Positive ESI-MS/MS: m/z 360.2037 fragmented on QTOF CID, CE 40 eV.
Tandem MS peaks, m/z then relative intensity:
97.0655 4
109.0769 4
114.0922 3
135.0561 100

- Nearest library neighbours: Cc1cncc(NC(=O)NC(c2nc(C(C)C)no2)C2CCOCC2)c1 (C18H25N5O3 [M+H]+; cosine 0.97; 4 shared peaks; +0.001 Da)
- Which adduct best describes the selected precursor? [M+H]+
- Identify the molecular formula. C18H25N5O3
- Annotated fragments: 135.0561 C7H7N2O+, 114.0922 C6H12NO+, 109.0769 C6H9N2+, 97.0655 C6H9O+
- Compound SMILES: Cc1ccc(NC(=O)NC(c2nc(C(C)C)no2)C2CCOCC2)cn1
- What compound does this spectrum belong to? 3-(6-methylpyridin-3-yl)-1-[(oxan-4-yl)[3-(propan-2-yl)-1,2,4-oxadiazol-5-yl]methyl]urea
